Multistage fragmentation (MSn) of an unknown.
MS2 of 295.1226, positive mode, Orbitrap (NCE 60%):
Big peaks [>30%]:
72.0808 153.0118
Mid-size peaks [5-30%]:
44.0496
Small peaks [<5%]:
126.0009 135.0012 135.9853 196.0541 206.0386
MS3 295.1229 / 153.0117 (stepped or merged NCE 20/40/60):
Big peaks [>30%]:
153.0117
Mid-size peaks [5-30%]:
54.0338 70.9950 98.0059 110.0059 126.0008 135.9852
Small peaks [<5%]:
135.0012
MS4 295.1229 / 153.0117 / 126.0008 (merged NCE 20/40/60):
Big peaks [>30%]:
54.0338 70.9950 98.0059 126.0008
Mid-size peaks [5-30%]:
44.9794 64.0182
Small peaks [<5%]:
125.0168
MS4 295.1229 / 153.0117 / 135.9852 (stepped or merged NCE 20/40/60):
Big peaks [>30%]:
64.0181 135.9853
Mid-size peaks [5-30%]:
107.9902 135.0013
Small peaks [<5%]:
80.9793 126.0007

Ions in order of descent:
C13H19N4O2S+, minus C7H14N2O gives C6H5N2OS+, minus CHN gives C5H4NOS+
C13H19N4O2S+, minus C7H14N2O gives C6H5N2OS+, minus H3N gives C6H2NOS+
Which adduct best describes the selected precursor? [M+H]+
What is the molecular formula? C13H18N4O2S
Any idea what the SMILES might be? CCCC(N)C(=O)N(C)Cc1nc(=O)c2sccc2[nH]1
